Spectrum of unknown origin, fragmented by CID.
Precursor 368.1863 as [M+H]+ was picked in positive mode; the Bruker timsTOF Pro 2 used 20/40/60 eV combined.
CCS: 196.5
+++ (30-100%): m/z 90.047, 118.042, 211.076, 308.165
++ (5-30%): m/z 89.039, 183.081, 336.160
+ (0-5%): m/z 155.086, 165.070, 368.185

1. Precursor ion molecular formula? C22H26NO4+
2. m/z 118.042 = C8H6O+
3. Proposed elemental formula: C22H25NO4
4. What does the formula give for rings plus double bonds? 11
5. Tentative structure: c1(COc2ccccc2)ccc(C(=O)NC2(C(=O)OC)CCCCC2)cc1
